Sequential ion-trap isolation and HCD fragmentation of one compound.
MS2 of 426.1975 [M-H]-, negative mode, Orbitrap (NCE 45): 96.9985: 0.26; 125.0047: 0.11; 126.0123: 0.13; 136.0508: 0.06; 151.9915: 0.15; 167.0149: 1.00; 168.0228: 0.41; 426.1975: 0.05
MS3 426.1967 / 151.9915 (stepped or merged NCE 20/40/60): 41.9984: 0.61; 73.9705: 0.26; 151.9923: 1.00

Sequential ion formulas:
C22H28N5O2S-, minus C17H26N2O gives C5H2N3OS-
Q: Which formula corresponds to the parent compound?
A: C22H29N5O2S
Q: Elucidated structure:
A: CC(=O)Nc1ccc(SCCCC(=O)N2CCN(CCc3ccccc3)CC2)nn1
